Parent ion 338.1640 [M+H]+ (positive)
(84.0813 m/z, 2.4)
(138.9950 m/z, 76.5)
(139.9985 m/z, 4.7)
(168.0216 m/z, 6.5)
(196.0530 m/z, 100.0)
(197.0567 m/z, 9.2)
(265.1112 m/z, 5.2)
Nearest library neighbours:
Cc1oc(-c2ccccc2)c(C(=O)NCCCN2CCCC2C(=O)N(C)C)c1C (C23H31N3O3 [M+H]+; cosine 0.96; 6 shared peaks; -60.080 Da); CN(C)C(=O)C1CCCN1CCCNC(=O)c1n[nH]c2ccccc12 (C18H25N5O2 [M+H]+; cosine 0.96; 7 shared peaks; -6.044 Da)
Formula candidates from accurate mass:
C9H22F3N5O5 (-1.7 ppm), C15H20F5N3 (-3.0 ppm), C17H24ClN3O2 (+3.0 ppm), C15H20FN5O3 (+5.1 ppm), C14H24FNO7 (+9.0 ppm); 37 CHNOPSFCl formulas within 10 ppm
Candidate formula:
C17H24ClN3O2
What's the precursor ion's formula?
C17H25ClN3O2+
Peak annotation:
265.1112 C14H18ClN2O+; 196.0530 C10H11ClNO+; 168.0216 C8H7ClNO+; 138.9950 C7H4ClO+
Proposed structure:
CN(C)C(=O)C1CCCN1CCCNC(=O)c1ccccc1Cl
MS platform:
Bruker timsTOF Pro 2
Collision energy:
40 eV
CCS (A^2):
179.2
